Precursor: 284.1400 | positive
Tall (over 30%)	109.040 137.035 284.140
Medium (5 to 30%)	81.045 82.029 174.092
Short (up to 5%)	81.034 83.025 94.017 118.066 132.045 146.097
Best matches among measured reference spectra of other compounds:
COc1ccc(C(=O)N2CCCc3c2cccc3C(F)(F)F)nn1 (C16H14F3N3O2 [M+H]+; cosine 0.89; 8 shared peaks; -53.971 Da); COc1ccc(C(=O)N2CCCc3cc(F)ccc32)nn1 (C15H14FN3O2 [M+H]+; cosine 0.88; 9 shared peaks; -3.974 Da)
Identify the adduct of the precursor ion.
[M+H]+
What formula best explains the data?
C16H17N3O2
Annotate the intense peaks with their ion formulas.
137.035 C6H5N2O2+, 109.040 C5H5N2O+, 81.045 C4H5N2+
Substructure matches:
amide; methoxy; benzene ring
Molecular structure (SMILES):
COc1ccc(C(=O)N2CCCCc3ccccc32)nn1
MS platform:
Bruker timsTOF Pro 2
Collision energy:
stepped 20/40/60 eV
CCS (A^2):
162.8
